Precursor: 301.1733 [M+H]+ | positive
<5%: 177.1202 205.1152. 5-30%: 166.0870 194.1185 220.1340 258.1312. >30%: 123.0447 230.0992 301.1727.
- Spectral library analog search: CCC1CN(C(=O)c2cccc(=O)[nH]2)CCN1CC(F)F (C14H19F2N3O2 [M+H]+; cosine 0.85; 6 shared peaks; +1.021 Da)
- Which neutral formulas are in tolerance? C10H20N8O3 (+0.6 ppm), C15H22F2N2O2 (+3.6 ppm), C9H24N4O7 (+5.1 ppm), C20H22F2 (-9.8 ppm); 23 CHNOPSFCl formulas within 10 ppm
- Composition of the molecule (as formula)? C15H22F2N2O2
- Major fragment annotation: 258.1312 C13H18F2NO2+; 230.0992 C11H14F2NO2+; 220.1340 C13H18NO2+; 194.1185 C11H16NO2+; 166.0870 C9H12NO2+; 123.0447 C7H7O2+
- Substructures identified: amide, tertiary amine, piperazine, furan
- Structure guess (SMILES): CCC1CN(C(=O)c2occ(C)c2C)CCN1CC(F)F
- Which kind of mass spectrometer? Bruker timsTOF Pro 2
- Which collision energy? 20 eV
- Collision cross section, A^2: 170.6
